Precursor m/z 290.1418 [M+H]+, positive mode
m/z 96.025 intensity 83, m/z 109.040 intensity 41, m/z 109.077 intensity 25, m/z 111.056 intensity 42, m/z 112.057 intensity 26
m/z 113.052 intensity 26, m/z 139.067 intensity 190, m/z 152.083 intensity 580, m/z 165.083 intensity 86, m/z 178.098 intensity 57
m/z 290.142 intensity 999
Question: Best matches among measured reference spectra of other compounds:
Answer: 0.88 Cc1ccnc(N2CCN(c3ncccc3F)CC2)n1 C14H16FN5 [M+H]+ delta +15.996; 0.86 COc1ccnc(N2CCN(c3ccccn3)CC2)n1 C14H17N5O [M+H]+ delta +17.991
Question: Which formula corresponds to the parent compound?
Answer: C14H16FN5O
Question: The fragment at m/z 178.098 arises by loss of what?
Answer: C5H5FN2
Question: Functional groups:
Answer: pyridine, piperazine, pyrimidine, aryl fluoride
Question: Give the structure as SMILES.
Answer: n1cccc(F)c1N1CCN(c2nc(C)cc(O)n2)CC1
Question: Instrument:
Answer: Bruker timsTOF Pro 2
Question: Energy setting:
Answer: stepped 20/40/60 eV
Question: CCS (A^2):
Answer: 167.9
